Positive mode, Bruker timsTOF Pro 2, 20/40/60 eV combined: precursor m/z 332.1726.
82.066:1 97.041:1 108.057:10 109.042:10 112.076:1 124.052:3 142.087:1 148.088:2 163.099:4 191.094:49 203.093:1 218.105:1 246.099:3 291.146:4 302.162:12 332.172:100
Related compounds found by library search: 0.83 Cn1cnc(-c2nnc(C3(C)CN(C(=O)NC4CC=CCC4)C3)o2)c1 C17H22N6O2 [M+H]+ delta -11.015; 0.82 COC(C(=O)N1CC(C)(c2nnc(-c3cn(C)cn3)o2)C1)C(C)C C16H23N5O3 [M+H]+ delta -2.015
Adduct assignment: [M+H]+
Computed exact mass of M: 331.1644
Formulas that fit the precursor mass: C13H28ClF2N3S (-2.2 ppm), C15H29Cl2F2N (+2.5 ppm), C16H21N5O3 (+2.7 ppm), C16H24ClF2N3 (+8.0 ppm); 35 CHNOPSFCl formulas within 10 ppm
State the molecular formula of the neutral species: C16H21N5O3
Please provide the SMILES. CCC1(C(=O)N2CC(C)(c3nnc(-c4cn(C)cn4)o3)C2)COC1
